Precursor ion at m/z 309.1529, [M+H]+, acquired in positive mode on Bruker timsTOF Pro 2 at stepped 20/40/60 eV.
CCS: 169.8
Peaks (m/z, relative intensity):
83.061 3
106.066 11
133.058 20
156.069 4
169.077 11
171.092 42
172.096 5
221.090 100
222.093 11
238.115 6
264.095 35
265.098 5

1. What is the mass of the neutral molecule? 308.1449
2. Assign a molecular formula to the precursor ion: C15H19F2N4O+
3. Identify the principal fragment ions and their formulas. 264.095 C13H12F2N3O+; 238.115 C12H14F2N3+; 221.090 C12H11F2N2+; 171.092 C11H11N2+; 133.058 C5H7F2N2+
4. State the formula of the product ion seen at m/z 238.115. C12H14F2N3+
5. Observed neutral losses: C2H7N (dimethylamine or ethylamine) to 264.095
6. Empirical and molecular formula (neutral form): C15H18F2N4O
7. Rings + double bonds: 8
8. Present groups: urea; benzene ring; imidazole
9. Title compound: 1-{2-[1-(difluoromethyl)-1H-imidazol-2-yl]-1-phenylethyl}-3-ethylurea
10. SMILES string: CCNC(=O)NC(Cc1nccn1C(F)F)c1ccccc1
